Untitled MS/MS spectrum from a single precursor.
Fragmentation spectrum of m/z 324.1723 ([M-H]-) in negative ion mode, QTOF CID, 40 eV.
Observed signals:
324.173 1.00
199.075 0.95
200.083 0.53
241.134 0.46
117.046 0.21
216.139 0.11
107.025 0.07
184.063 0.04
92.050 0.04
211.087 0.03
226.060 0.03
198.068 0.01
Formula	C19H23N3O2
Smiles	Cc1cc(=O)[nH]c(-c2ccc(NC(=O)CCC3CCCC3)cc2)n1
